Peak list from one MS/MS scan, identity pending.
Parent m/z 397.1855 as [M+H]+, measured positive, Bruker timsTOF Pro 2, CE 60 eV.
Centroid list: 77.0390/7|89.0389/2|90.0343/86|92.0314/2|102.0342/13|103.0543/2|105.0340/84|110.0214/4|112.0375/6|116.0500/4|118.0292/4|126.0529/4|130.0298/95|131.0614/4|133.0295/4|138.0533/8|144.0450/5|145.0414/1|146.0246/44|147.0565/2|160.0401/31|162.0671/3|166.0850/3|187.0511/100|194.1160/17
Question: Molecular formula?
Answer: C19H23F3N4O2
Question: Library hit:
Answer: 2-(5-methyl-1,3,4-oxadiazol-2-yl)-N-{2-[1-(2,2,2-trifluoroethyl)piperidin-4-yl]ethyl}benzamide
Question: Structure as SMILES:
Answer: Cc1nnc(-c2ccccc2C(=O)NCCC2CCN(CC(F)(F)F)CC2)o1
